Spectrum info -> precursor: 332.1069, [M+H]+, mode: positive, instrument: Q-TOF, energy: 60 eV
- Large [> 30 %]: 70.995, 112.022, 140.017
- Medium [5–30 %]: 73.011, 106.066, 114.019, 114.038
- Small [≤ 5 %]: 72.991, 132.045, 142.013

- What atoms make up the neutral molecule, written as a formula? C16H17N3O3S
- Enter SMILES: Cc1nc(C)c(C(=O)Nc2ccc(CN3CCOC3=O)cc2)s1
